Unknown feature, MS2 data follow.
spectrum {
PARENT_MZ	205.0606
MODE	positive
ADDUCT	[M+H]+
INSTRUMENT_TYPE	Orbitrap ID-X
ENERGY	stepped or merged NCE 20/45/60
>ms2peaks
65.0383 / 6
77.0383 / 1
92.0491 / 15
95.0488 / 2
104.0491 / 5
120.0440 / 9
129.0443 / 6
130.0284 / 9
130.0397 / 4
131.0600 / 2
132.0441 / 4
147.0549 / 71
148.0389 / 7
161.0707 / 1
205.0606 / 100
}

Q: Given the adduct [M+H]+, what is the neutral mass? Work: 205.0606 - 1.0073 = 204.0533 Da.
With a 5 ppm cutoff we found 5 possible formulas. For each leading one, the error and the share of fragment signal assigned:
C8H10F2N2S +0.2 ppm, 19%
C10H8N2O3 -0.8 ppm, 97%
C7H12ClF3O +2.2 ppm, 0%
C5H9ClN6O +3.4 ppm, 4%
m/z 147.0549 fits C8H7N2O+ from C10H8N2O3 but has no sub-formula in C8H10F2N2S.
On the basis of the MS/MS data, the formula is C10H8N2O3 (-0.8 ppm; 8 rings and double bonds).
Subformula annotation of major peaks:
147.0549 C8H7N2O+, loss of C2H2O2
130.0284 C8H4NO+, loss of C2H5NO2
129.0443 C8H5N2+, loss of C2H4O3
Candidate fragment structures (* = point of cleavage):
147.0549 *n1cnc2ccccc2c1=O
What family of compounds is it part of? Organoheterocyclic compounds > Diazanaphthalenes
Verdict: O=C(O)Cn1cnc2ccccc2c1=O (formula C10H8N2O3).
